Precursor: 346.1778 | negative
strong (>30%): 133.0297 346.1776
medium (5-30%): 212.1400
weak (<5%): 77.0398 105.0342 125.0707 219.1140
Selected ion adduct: [M-H]-. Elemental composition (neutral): C18H25N3O4. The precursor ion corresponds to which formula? C18H24N3O4-. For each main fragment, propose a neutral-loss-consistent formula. 212.1400 C10H18N3O2-; 133.0297 C8H5O2-. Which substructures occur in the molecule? amide, phenol, tertiary amine, benzene ring, piperazine, morpholine. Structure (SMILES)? O=C(Cc1ccccc1O)N1CCN(C(=O)CN2CCOCC2)CC1. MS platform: Bruker timsTOF Pro 2. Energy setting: stepped 20/40/60 eV. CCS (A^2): 183.1.
